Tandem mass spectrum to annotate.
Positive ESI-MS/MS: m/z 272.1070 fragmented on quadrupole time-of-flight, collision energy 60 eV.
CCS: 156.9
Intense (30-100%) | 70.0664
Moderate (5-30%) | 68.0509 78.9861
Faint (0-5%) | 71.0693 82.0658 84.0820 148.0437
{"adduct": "[M+H]+", "formula": "C11H17N3O3S", "groups": "sulfonamide; pyrrolidine", "smiles": "C1(c2nc(C3CCCN3S(C)(=O)=O)no2)CCC1"}
